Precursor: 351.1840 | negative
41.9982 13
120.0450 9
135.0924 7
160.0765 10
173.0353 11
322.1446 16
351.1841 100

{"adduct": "[M-H]-", "candidate_formulas": "C15H27F3N4S (+1.2 ppm), C12H26ClFN8O (+3.0 ppm), C11H26FN8O2P (+3.5 ppm), C20H24N4O2 (+3.8 ppm), C16H30ClFN2O3 (-4.6 ppm); 19 CHNOPSFCl formulas within 5 ppm", "formula": "C20H24N4O2", "precursor_ion": "C20H23N4O2-", "diagnostic_ions": "41.9982 = cyanate", "smiles": "N(Cc1c2c(nn1C)CCCC2)C(=O)c1cccc(C(=O)NC2CC2)c1", "instrument": "Orbitrap ID-X", "collision_energy": "merged NCE 20/30/45/60"}
